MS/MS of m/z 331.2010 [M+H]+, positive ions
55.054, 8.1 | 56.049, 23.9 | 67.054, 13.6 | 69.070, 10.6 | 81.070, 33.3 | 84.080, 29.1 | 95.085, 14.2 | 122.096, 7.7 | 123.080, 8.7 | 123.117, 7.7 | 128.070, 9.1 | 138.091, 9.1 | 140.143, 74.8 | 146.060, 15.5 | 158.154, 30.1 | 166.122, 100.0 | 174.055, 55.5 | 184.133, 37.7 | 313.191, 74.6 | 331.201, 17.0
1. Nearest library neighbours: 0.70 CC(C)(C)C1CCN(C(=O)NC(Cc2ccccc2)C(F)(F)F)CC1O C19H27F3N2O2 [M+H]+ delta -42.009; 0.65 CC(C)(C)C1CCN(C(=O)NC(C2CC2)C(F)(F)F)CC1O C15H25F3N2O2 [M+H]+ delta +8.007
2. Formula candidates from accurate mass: C14H27ClN6O (+0.7 ppm), C19H26N2O3 (-1.9 ppm), C14H26F4N2O2 (+2.1 ppm), C12H23FN8O2 (+2.8 ppm); 14 CHNOPSFCl formulas within 5 ppm
3. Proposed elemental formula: C19H26N2O3
4. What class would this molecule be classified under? Organoheterocyclic compounds > Indoles and derivatives > Indolecarboxylic acids and derivatives
5. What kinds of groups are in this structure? amide; alcohol; methoxy; benzene ring; indole; piperidine
6. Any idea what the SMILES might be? COc1ccc2[nH]c(C(=O)N3CCC(CC(C)(C)O)CC3)cc2c1
7. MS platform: Orbitrap ID-X
8. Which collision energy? NCE 20/30/60 merged
